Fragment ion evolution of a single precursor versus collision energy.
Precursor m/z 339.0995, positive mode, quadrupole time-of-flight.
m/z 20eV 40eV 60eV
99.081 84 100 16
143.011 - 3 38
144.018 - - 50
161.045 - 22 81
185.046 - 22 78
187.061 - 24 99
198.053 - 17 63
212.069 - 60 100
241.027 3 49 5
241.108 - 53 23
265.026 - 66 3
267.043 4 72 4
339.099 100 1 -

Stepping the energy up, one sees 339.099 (C13H18F3N2O3S+) lose its lead to 212.069 (C11H9F3N+).
ADDUCT	[M+H]+
FORMULA	C13H17F3N2O3S
SMILES	CC(Nc1ccc(S(N)(=O)=O)c(C(F)(F)F)c1)C1CCCO1
